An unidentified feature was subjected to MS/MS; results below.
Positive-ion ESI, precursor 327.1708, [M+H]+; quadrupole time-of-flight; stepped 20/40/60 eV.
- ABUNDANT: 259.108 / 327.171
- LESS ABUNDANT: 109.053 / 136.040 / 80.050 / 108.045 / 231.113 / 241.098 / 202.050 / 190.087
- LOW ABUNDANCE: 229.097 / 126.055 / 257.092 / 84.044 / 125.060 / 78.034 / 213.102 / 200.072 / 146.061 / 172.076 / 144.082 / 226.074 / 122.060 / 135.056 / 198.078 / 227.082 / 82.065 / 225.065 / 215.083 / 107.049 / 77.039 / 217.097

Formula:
C19H22N2O3
SMILES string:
C1CCCC1Oc1cccc(NC(=O)c2ccn(C)c(=O)c2)c1C
